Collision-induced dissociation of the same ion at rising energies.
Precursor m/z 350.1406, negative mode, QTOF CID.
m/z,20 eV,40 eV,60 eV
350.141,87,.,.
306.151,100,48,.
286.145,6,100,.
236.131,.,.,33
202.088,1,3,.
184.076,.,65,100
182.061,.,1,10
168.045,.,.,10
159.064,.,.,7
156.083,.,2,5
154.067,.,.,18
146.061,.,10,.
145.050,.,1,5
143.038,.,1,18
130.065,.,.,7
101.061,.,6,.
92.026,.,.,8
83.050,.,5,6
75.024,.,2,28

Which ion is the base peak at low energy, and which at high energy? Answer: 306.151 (C17H21FNO3-) and 184.076 (C12H10NO-), respectively.
adduct: [M-H]-
fragments: 306.151 C17H21FNO3-; 286.145 C17H20NO3-; 184.076 C12H10NO-; 182.061 C12H8NO-; 154.067 C8H9FNO-; 146.061 C9H8NO-; 75.024 C6H3-
formula: C18H22FNO5
smiles: O=C(O)c1ccc(C(=O)N2CCC(OCC3CCOC3)CC2)c(F)c1
